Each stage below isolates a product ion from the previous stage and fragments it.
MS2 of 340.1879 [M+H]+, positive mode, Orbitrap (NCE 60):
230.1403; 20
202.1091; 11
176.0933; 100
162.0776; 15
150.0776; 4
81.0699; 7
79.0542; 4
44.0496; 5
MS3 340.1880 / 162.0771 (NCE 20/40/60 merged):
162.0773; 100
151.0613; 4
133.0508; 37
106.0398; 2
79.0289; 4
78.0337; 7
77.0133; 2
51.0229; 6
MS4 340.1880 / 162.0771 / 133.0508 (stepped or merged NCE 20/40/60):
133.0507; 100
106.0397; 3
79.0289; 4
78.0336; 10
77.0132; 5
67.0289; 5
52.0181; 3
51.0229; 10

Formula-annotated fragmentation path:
C17H22N7O+, minus C10H14N2O gives C7H8N5+, minus CH3N gives C6H5N4+
1. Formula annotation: C17H21N7O
2. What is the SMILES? Cc1cnc(OCC2CCCN(c3ncnc4c3cnn4C)C2)nc1
